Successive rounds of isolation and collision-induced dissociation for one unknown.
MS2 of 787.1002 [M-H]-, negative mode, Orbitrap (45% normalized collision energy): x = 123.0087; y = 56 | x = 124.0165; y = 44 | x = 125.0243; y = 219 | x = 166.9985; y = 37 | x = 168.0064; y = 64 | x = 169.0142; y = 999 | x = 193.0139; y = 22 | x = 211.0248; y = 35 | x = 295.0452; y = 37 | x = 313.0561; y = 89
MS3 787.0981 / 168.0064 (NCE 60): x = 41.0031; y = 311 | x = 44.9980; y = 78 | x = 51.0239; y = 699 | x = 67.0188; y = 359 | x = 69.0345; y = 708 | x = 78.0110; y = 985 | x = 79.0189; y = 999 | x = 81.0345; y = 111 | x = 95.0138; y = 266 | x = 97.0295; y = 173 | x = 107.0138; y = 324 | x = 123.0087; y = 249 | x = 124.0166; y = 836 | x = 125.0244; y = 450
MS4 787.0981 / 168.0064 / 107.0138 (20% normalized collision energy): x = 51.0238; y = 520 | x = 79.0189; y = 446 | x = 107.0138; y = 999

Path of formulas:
C34H27O22-, minus C27H23O17 gives C7H4O5-, minus CHO3 gives C6H3O2-
What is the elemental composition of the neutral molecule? C34H28O22. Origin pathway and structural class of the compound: Shikimates and Phenylpropanoids; Phenolic acids (C6-C1); Gallotannins. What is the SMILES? c1c(C(=O)OCC2OC(OC(=O)c3cc(O)c(O)c(O)c3)C(O)C(OC(=O)c3cc(O)c(O)c(O)c3)C2OC(=O)c2cc(O)c(O)c(O)c2)cc(O)c(O)c1O. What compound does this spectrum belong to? 1,3,4,6-Tetragalloylglucose.
